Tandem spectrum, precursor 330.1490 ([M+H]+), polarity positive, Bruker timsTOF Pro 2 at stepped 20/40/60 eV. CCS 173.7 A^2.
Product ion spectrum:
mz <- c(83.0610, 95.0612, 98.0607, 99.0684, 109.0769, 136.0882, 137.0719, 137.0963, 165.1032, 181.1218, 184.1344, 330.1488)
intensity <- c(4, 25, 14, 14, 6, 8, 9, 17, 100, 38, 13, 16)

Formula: C14H23N3O4S
Smiles: Cn1cc(C2OCCCC2NS(=O)(=O)CC2CCCO2)cn1
Name: N-[(2R,3S)-2-(1-methyl-1H-pyrazol-4-yl)oxan-3-yl]-1-(oxolan-2-yl)methanesulfonamide
